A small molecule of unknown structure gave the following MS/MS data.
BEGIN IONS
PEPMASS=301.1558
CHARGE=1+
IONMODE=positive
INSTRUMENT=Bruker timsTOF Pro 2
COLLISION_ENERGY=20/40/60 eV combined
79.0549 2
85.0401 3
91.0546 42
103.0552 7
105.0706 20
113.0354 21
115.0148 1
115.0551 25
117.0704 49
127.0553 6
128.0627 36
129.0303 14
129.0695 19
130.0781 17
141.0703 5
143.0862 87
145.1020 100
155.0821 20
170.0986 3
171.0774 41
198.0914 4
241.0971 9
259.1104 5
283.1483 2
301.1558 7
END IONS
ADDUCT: [M+H]+
PRECURSOR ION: C17H21N2O3+
FRAGMENTS: 171.0774 C7H11N2O3+, 145.1020 C11H13+, 143.0862 C11H11+, 117.0704 C9H9+, 91.0546 C7H7+
FORMULA: C17H20N2O3
GROUPS: imide; urea; benzene ring
NAME: 1-(propan-2-yl)-3-[(1,2,3,4-tetrahydronaphthalen-2-yl)methyl]imidazolidine-2,4,5-trione
SMILES: CC(C)N1C(=O)C(=O)N(CC2CCc3ccccc3C2)C1=O
